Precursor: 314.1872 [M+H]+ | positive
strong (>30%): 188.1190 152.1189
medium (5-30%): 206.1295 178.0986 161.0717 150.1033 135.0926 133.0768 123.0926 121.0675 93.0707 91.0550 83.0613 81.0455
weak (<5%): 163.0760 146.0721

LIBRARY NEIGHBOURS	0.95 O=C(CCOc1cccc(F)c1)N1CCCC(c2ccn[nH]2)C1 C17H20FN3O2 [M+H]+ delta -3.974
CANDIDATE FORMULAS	C11H23N9S (+0.7 ppm), C9H25FN7O2P (+2.5 ppm), C18H23N3O2 (+2.9 ppm), C17H28ClNO2 (-3.0 ppm), C14H29ClFNO3 (-6.6 ppm); 26 CHNOPSFCl formulas within 10 ppm
FORMULA	C18H23N3O2
SMILES	Cc1ccc(OCCC(=O)N2CCCC(c3ccn[nH]3)C2)cc1
INSTRUMENT	Bruker timsTOF Pro 2
COLLISION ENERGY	40 eV
CCS	166.3
